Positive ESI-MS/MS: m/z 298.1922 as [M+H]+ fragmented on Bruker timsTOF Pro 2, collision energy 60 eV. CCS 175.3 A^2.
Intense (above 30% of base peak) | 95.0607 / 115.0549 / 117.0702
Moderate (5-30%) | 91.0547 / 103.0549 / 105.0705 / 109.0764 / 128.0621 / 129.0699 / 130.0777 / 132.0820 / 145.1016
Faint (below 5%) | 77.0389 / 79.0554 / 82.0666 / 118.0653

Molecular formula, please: C18H23N3O. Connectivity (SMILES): C1(CC)c2ccccc2CCN1C(=O)CCc1cnn(C)c1.
